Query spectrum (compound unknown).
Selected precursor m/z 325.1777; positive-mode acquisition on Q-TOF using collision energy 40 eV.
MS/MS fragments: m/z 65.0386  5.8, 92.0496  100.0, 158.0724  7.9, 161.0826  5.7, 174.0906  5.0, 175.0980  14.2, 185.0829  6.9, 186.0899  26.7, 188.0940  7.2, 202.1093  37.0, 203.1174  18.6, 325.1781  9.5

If [M+H]+ is correct, the neutral compound is 325.1777 - 1.0073 = 324.1704 Da.
Candidates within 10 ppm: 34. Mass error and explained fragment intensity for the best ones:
C17H20N6O +1.7 ppm, 100%
C14H21FN6O2 -1.8 ppm, 97%
C15H25N4O2P -3.4 ppm, 97%
C14H24N6OS -8.7 ppm, 97%
The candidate C17H20N6O wins on explained fragment intensity; error +1.7 ppm, RDBE 11.
Peak-by-peak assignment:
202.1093 C10H12N5+, loss of C7H9NO
188.0940 C9H10N5+, loss of C8H11NO
185.0829 C10H9N4+, loss of C7H12N2O
175.0980 C9H11N4+, loss of C8H10N2O
161.0826 C8H9N4+, loss of C9H12N2O
158.0724 C9H8N3+, loss of C8H13N3O
92.0496 C6H6N+, loss of C11H15N5O
Product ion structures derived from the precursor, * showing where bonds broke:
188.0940 *N(*)c1cncc(-n2nc(C)cc2C)n1
185.0829 *c1cncc(N(*)Cc2cccnc2)n1
175.0980 *c1cncc(-n2nc(C)cc2C)n1
92.0496 *Cc1cccnc1
Our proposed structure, C(CO)N(Cc1cccnc1)c1cncc(-n2nc(C)cc2C)n1, matches the formula C17H20N6O.
